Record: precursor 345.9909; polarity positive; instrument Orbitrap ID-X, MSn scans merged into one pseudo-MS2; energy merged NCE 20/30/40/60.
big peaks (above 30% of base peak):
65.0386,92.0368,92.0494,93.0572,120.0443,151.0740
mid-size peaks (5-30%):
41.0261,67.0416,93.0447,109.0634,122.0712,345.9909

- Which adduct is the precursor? [M+H]+
- Deduce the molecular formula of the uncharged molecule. C13H10Cl3N3O2
- What's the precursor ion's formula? C13H11Cl3N3O2+
- For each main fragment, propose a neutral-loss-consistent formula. 151.0740 C7H9N3O+; 122.0712 C6H8N3+; 109.0634 C5H7N3+; 93.0447 C5H5N2+; 92.0368 C5H4N2+
- Molecule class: Benzenoids > Phenol ethers
- Connectivity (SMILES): O=C(COc1c(Cl)cc(Cl)cc1Cl)NN=Cc1ccc[nH]1
